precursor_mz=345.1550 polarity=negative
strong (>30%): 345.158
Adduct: [M+Cl]-
Neutral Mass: 310.1857
Candidate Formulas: C17H24F2N2O (-0.2 ppm), C11H26N4O6 (+1.2 ppm), C13H31N2O2PS (+3.9 ppm), C10H21F3N8 (+4.7 ppm); 10 CHNOPSFCl formulas within 5 ppm
Formula: C17H24F2N2O
Instrument: Orbitrap ID-X
Collision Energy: NCE 15%
